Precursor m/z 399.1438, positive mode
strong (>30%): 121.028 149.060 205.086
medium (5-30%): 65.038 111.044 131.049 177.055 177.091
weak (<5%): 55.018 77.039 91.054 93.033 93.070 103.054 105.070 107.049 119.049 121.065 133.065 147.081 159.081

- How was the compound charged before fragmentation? [M+H]+
- How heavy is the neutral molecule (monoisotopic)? 398.1366
- Give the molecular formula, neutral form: C22H22O7
- Exercise: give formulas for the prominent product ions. 205.086 C12H13O3+, 177.091 C11H13O2+, 177.055 C10H9O3+, 149.060 C9H9O2+, 131.049 C9H7O+, 121.028 C7H5O2+, 103.054 C8H7+, 65.038 C5H5+
- Deduced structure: CCOc1ccc(C(=O)CCC(=O)OCC(=O)c2ccc3c(c2)OCCO3)cc1
- Instrument: Orbitrap ID-X, MSn scans merged into one pseudo-MS2
- Which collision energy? NCE 15/20/40/60 merged
